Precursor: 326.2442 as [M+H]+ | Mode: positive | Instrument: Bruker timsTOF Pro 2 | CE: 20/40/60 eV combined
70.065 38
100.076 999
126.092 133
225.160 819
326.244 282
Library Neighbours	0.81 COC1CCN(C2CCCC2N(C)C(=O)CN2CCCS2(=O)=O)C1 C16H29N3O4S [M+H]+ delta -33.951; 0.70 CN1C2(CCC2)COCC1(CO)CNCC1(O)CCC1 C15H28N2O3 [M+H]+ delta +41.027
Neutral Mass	325.2365
Candidate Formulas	C17H31N3O3 (+1.2 ppm), C15H33F2N3S (+1.8 ppm), C17H34ClF2N (+6.6 ppm), C17H31F4N (-7.2 ppm); 13 CHNOPSFCl formulas within 10 ppm
Formula	C17H31N3O3
Precursor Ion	C17H32N3O3+
Fragments	225.160 C12H21N2O2+; 126.092 C7H12NO+; 100.076 C5H10NO+
Smiles	COC1CCN(C2CCCC2N(C)C(=O)CN2CCOCC2)C1
